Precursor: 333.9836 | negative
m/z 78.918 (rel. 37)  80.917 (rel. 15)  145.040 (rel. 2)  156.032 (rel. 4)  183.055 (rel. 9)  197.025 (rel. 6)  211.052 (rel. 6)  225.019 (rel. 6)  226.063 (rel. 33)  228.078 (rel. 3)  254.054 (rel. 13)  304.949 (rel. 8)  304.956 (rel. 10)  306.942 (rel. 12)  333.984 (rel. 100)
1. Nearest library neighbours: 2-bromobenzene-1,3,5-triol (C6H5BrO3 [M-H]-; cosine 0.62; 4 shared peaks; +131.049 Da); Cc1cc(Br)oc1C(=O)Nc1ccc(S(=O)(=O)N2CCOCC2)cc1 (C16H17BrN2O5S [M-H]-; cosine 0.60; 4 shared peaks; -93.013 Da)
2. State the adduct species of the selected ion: [M-H]-
3. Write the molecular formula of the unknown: C13H10BrN3O3
4. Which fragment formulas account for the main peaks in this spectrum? 304.956 C12H6BrN2O3-, 226.063 C12H8N3O2-, 78.918 Br-
5. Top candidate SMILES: CCc1cc(-c2nc(-c3ccc(Br)o3)no2)cc(=O)[nH]1
6. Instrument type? Bruker timsTOF Pro 2
7. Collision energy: stepped 20/40/60 eV
8. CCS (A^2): 174.4
